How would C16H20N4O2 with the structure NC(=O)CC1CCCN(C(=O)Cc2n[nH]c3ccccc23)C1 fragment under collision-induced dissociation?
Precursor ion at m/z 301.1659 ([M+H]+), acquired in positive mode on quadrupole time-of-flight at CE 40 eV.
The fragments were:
30-100% | 126.092, 131.061
5-30% | 143.118, 159.056
0-5% | 77.040, 83.050, 104.050, 108.082, 109.065
CCS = 170.6
